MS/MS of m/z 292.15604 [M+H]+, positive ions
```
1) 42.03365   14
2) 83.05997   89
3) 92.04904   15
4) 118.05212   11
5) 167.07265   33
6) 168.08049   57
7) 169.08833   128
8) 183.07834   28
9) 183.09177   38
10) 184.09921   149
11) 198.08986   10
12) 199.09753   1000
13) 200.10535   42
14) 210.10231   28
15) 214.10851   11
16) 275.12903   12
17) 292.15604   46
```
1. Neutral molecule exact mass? 291.1484
2. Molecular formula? C17H17N5
3. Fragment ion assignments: 200.10535 C11H12N4+; 199.09753 C11H11N4+; 184.09921 C12H12N2+; 169.08833 C12H11N+; 168.08049 C12H10N+
4. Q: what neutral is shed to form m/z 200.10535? C6H6N
5. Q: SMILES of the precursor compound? Cc1cc(N)nc(Nc2ccc(Nc3ccccc3)cc2)n1
6. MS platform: Orbitrap ID-X
7. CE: NCE 60
